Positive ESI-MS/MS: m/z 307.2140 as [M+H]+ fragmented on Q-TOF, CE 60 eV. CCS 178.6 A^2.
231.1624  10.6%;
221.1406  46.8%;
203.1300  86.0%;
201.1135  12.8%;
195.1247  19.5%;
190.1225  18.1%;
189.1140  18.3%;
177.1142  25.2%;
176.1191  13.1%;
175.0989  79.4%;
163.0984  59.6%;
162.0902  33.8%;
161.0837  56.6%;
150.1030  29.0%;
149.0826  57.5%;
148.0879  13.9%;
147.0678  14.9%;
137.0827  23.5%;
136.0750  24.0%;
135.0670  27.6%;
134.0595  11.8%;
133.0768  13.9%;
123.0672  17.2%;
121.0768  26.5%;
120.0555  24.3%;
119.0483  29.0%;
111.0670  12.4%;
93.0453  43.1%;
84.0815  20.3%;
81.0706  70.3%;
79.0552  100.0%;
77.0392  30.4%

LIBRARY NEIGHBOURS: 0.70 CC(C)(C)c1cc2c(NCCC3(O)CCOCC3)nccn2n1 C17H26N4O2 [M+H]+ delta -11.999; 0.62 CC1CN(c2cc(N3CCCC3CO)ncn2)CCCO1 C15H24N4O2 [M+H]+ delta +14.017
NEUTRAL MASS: 306.2056
FORMULA: C16H26N4O2
PRECURSOR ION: C16H27N4O2+
FRAGMENTS: 203.1300 C11H15N4+; 175.0989 C9H11N4+; 79.0552 C6H7+
SMILES: c1(NC2CC(OC)C2(C)C)cc(N2CCCC2CO)ncn1
